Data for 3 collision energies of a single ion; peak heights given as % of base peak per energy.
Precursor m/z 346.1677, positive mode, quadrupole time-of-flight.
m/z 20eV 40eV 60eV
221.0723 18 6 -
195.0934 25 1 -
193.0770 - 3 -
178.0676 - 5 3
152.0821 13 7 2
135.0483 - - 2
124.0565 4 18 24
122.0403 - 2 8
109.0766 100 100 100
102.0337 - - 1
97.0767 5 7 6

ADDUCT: [M+H]+
FORMULA: C17H20FN5O2
SMILES: Cc1c(CNC(=O)NC2CCN(c3ccccc3F)C2=O)cnn1C
